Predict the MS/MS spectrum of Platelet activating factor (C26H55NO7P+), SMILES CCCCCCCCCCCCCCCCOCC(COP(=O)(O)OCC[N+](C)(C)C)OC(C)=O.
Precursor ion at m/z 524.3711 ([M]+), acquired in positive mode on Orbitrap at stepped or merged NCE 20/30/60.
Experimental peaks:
       m/z    Abund %
  184.0736        100
   86.0963         31
  124.9998         19
   60.0807          7
   71.0728          2
